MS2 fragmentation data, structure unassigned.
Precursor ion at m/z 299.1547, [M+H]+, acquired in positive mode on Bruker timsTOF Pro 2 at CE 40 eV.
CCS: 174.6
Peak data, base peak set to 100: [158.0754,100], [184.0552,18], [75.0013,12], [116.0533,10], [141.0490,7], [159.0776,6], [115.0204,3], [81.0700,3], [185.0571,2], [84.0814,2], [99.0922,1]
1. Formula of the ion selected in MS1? C13H23N4O2S+
2. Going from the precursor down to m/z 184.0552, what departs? C6H13NO
3. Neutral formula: C13H22N4O2S
4. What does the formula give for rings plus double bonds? 5
5. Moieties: alcohol; urea
6. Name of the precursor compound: 3-(5-butyl-1,3,4-thiadiazol-2-yl)-1-[1-(hydroxymethyl)cyclopentyl]urea
7. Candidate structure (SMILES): CCCCc1nnc(NC(=O)NC2(CO)CCCC2)s1
